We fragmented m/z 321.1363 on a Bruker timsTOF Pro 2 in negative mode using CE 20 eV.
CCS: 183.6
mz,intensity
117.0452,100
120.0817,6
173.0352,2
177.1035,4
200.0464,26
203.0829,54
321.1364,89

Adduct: [M-H]-
Formula: C18H18N4O2
Precursor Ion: C18H17N4O2-
Fragments: 203.0829 C11H11N2O2-; 200.0464 C10H6N3O2-; 177.1035 C10H13N2O-; 120.0817 C8H10N-; 117.0452 C7H5N2-
Groups: amide; benzene ring; pyridine; pyrazole
Smiles: CCc1cccc(NC(=O)CNC(=O)c2cnn3ccccc23)c1
Name: N-(3-ethylphenyl)-2-({pyrazolo[1,5-a]pyridin-3-yl}formamido)acetamide
